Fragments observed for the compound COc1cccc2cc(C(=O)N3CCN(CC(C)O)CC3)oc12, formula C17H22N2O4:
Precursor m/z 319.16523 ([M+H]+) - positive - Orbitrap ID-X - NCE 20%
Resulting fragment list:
127.12273:24 175.03940:22 218.08131:75 244.09679:25 276.12323:137 301.15490:70 319.16520:1000
